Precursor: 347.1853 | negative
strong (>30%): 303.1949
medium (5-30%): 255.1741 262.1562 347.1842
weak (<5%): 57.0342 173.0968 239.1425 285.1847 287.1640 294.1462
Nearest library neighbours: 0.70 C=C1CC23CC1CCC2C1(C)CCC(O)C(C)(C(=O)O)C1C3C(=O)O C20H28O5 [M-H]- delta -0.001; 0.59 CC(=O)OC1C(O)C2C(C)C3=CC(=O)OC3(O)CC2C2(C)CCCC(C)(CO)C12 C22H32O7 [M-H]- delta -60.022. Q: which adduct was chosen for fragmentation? [M-H]-. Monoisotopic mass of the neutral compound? 348.1937. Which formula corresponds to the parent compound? C20H28O5. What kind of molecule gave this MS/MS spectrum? Lipids and lipid-like molecules > Prenol lipids > Terpene lactones. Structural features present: lactone, ketone, alcohol. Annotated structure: C=C1CCC2C(C)(CO)C(O)CCC2(C)C1CC(=O)C1=CCOC1=O. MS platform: Orbitrap ID-X. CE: NCE 30.
